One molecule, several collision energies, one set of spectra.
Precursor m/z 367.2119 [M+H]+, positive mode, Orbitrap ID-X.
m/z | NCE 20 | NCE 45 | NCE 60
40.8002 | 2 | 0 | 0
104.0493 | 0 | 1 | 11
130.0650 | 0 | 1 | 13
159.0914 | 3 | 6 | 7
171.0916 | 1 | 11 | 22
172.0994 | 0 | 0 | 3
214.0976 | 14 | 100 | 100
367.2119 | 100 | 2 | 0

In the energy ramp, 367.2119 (C21H27N4O2+) starts as the base peak and 214.0976 (C12H12N3O+) ends as it.
Q: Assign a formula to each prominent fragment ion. 214.0976 C12H12N3O+; 171.0916 C11H11N2+; 130.0650 C9H8N+
Formula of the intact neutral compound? C21H26N4O2
Canonical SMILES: COC1C2CC3CN(C(=O)NCc4cnc(C)n4-c4ccccc4)C1C3C2
